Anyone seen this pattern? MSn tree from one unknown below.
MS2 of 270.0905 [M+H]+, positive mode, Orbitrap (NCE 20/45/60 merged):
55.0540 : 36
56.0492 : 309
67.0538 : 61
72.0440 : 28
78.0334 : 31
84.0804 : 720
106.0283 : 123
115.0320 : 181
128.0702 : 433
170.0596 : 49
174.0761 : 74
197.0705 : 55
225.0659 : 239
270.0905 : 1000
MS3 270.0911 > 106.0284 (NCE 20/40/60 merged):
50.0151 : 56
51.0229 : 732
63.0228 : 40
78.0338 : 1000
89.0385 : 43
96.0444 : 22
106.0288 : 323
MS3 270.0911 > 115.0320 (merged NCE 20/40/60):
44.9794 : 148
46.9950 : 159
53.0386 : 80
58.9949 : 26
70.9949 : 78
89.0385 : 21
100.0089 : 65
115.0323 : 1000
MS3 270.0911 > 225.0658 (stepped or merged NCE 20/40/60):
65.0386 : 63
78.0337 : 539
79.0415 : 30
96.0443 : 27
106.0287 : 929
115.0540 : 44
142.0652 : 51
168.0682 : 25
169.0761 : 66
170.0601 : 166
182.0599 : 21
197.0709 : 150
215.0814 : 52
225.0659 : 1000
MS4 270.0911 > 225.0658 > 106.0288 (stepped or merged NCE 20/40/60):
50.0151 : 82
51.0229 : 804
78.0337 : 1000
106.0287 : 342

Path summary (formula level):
C11H16N3O3S+ -(C5H12N2O2S)-> C6H4NO+
C11H16N3O3S+ -(C7H9NO3)-> C4H7N2S+
What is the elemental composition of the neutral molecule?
C11H15N3O3S
Compound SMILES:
CCc1nnsc1C(=O)N1CCCC(C(=O)O)C1
